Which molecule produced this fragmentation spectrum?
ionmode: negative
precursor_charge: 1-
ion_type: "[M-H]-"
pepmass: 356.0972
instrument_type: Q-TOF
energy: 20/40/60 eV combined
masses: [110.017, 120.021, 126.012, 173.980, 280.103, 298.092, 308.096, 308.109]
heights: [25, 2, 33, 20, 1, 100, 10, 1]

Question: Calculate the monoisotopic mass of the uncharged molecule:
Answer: 357.1046
Question: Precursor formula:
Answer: C16H19FNO5S-
Question: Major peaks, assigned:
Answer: 308.096 C15H18NO4S-; 298.092 C14H17FNO3S-; 110.017 C6H3FO-
Question: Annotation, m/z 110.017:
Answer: C6H3FO-
Question: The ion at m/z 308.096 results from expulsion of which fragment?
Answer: CHFO
Question: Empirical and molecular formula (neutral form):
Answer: C16H20FNO5S
Question: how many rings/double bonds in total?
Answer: 7
Question: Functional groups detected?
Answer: carboxylic acid, sulfonamide, benzene ring, piperidine, aryl fluoride
Question: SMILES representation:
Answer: c1(F)cc(S(=O)(=O)N2CCCC(C3CC3)C2)ccc1OCC(=O)O
